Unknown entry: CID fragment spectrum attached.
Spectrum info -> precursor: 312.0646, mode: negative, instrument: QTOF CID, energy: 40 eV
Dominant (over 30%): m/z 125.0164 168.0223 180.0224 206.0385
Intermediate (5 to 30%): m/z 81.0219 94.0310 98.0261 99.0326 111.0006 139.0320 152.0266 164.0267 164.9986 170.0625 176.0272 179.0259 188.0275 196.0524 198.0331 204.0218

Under [M-H]-, neutral M equals 312.0646 + 1.0073 = 313.0719 Da.
Of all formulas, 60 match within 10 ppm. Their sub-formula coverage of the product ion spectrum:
C14H16ClNO5 +0.6 ppm, 100%
C13H16NO6P +1.1 ppm, 100%
C12H12FN3O6 +2.8 ppm, 100%
C14H12N5O2P -3.1 ppm, 100%
C10H9F2N7O3 -5.2 ppm, 100%
Fragment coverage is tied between C14H16ClNO5 and C13H16NO6P; the assignment is C14H16ClNO5 (+0.6 ppm, RDBE 7).
Fragments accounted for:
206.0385 C11H9ClNO-, loss of C3H6O4
180.0224 C9H7ClNO-, loss of C5H8O4
168.0223 C8H7ClNO-, loss of C6H8O4
139.0320 C8H8Cl-, loss of C6H7NO5
125.0164 C7H6Cl-, loss of C7H9NO5
111.0006 C6H4Cl-, loss of C8H11NO5
99.0326 C4H5NO2-, loss of C10H10ClO3
Identity: 2-{N-[(4-chlorophenyl)methyl]-1-(1,4-dioxan-2-yl)formamido}acetic acid, C14H16ClNO5, structure O=C(O)CN(Cc1ccc(Cl)cc1)C(=O)C1COCCO1.
